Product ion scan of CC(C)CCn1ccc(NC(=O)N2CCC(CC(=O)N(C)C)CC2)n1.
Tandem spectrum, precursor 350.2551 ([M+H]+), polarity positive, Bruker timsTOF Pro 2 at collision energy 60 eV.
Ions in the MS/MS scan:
72.0459 51 C3H6NO+
79.0559 3 C6H7+
80.0504 6 C5H6N+
81.0707 5 C6H9+
82.0663 100 C5H8N+
83.0501 9 C5H7O+
98.0973 4 C6H12N+
109.0657 2 C7H9O+
110.0358 68 C4H4N3O+
124.0769 3 C7H10NO+
126.0923 31 C7H12NO+
154.1234 14 C9H16NO+
180.1139 6 C9H14N3O+
CCS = 194.2
